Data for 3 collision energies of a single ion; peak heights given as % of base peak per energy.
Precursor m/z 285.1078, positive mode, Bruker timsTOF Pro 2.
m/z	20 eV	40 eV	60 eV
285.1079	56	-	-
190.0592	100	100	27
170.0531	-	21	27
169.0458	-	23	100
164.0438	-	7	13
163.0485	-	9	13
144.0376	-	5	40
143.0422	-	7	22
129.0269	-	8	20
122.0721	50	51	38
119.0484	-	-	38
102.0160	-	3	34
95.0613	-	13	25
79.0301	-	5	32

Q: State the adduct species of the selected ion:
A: [M+H]+
Q: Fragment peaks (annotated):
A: 190.0592 C7H7F3N3+, 170.0531 C7H6F2N3+, 164.0438 C5H5F3N3+, 144.0376 C5H4F2N3+, 143.0422 C6H5F2N2+, 129.0269 C5H3F2N2+, 122.0721 C6H8N3+, 79.0301 C4H3N2+
Q: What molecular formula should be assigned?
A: C11H11F3N6
Q: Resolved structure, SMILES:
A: FC(F)(F)c1ccnc(NCCNc2cnccn2)n1
